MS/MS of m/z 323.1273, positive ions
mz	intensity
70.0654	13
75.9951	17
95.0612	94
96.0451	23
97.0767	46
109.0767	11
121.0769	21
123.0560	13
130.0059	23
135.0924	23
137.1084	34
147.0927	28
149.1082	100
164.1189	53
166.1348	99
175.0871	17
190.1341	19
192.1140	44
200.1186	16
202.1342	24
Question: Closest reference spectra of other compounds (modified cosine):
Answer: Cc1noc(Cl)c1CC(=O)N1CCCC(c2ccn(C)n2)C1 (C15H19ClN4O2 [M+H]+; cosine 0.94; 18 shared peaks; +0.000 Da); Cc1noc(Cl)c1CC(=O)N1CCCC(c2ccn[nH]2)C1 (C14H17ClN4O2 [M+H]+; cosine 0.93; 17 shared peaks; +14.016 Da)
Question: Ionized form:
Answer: [M+H]+
Question: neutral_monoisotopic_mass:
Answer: 322.1197
Question: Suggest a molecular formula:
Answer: C15H19ClN4O2
Question: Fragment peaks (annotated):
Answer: 166.1348 C9H16N3+; 164.1189 C9H14N3+; 149.1082 C9H13N2+; 97.0767 C5H9N2+; 95.0612 C5H7N2+
Question: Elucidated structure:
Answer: Cc1cc(C2CCCN(C(=O)Cc3c(C)noc3Cl)C2)[nH]n1
Question: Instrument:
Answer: Bruker timsTOF Pro 2
Question: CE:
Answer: 40 eV
Question: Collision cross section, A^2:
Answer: 166.6
